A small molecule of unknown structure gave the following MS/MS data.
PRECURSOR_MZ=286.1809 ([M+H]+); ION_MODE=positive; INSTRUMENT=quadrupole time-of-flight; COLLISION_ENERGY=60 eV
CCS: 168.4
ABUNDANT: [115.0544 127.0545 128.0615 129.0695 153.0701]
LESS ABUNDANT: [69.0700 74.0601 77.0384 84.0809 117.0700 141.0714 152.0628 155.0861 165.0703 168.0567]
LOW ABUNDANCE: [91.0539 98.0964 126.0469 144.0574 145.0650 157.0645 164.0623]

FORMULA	C18H23NO2
SMILES	OC(CNC1CCCC1)COc1cccc2ccccc12
